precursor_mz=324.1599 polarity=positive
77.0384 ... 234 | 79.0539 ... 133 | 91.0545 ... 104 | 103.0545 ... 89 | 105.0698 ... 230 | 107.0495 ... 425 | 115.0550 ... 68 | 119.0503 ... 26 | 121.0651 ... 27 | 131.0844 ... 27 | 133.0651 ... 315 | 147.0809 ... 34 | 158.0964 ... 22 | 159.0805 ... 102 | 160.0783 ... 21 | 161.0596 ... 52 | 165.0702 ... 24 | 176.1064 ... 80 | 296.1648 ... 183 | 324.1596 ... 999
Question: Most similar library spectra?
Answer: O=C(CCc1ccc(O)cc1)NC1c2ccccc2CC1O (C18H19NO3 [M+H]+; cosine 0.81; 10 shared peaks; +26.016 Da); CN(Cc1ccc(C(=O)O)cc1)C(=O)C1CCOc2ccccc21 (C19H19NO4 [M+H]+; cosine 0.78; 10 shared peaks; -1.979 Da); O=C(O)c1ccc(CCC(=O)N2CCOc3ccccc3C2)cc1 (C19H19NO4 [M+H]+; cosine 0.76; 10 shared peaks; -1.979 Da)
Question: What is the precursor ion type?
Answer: [M+H-H2O]+
Question: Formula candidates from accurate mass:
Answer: C20H23NO4 (+1.4 ppm), C17H24FNO5 (-1.9 ppm), C14H25F2NO6 (-5.3 ppm), C15H29F2NOS2 (-7.8 ppm), C13H28NO7P (+8.4 ppm); 41 CHNOPSFCl formulas within 10 ppm
Question: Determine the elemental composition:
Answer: C20H23NO4
Question: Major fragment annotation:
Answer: 296.1648 C19H22NO2+; 133.0651 C9H9O+; 107.0495 C7H7O+; 105.0698 C8H9+; 77.0384 C6H5+
Question: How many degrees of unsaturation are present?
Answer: 10
Question: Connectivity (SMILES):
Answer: CC(Oc1cccc(CO)c1)C(=O)N1CC(COc2ccccc2)C1
Question: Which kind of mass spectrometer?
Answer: Bruker timsTOF Pro 2
Question: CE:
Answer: stepped 20/40/60 eV
Question: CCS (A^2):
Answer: 170.8
